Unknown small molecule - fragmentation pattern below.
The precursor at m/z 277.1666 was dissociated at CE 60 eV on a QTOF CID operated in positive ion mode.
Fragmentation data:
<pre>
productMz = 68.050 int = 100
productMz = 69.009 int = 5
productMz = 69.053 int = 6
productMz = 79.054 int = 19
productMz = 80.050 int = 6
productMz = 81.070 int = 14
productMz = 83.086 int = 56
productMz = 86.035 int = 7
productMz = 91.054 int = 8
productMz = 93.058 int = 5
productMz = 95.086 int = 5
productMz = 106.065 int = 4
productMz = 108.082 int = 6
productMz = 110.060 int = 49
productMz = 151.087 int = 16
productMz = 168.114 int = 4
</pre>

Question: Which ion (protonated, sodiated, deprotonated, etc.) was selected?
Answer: [M+H]+
Question: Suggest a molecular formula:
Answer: C14H20N4O2
Question: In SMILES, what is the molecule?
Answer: Cc1noc(C)c1CNc1nnc(C2CCCCC2)o1
